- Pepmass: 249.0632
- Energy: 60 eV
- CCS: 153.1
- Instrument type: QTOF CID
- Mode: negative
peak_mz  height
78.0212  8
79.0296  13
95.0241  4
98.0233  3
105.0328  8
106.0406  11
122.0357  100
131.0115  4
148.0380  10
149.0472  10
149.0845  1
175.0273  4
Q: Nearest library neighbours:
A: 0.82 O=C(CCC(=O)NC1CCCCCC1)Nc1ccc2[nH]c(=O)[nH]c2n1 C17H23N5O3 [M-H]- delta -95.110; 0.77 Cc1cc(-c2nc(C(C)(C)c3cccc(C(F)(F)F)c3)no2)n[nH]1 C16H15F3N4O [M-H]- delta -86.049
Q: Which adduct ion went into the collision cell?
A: [M-H]-
Q: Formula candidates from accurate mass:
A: C10H10N4O4 (+1.1 ppm), C8H12F2N4OS (+2.0 ppm), C10H18O3S2 (+3.0 ppm), C9H13F2N2O2P (+8.8 ppm); 21 CHNOPSFCl formulas within 10 ppm
Q: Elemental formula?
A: C10H10N4O4
Q: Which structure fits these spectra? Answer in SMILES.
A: O=C(O)CCC(=O)Nc1ccc2[nH]c(=O)[nH]c2n1
